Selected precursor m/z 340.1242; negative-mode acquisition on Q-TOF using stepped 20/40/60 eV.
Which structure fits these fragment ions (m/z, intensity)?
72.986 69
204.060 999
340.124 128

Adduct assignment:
[M-H]-
Determine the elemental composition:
C17H19N5OS
Connectivity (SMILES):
c1cc(C)ccc1Cc1nnc(NC(=O)NC2CCCC2C#N)s1
